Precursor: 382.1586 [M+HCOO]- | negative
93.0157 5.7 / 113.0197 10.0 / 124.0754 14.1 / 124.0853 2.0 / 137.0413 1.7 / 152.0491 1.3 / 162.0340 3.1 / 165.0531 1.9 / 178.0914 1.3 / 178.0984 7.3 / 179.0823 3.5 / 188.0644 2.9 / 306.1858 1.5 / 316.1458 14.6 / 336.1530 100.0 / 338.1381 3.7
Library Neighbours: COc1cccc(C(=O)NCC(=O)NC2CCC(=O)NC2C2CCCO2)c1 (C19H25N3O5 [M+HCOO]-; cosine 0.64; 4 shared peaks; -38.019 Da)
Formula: C17H21F2N3O2
Smiles: CC(NC(=O)NCc1nc(C(C)(C)C)co1)c1cccc(F)c1F
Instrument: Bruker timsTOF Pro 2
Collision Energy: stepped 20/40/60 eV
Ccs: 197.8
